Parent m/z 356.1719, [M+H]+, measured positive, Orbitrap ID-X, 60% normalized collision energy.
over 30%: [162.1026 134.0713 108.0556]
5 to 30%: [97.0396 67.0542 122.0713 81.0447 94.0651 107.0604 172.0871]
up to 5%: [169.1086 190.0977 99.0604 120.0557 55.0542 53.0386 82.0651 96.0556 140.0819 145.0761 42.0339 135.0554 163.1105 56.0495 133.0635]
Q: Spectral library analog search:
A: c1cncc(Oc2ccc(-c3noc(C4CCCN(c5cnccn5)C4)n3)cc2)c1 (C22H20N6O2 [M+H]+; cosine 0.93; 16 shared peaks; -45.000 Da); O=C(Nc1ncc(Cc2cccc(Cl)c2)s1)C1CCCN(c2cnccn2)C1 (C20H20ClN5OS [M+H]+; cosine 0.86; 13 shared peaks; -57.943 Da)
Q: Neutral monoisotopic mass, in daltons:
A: 355.1644
Q: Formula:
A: C18H21N5O3
Q: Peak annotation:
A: 162.1026 C9H12N3+, 134.0713 C7H8N3+, 122.0713 C6H8N3+, 108.0556 C5H6N3+, 107.0604 C6H7N2+, 94.0651 C6H8N+, 81.0447 C4H5N2+, 67.0542 C5H7+
Q: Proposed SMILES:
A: n1ccncc1N1CCCC(C(=O)Nc2ccc(NC(=O)OC)cc2)C1
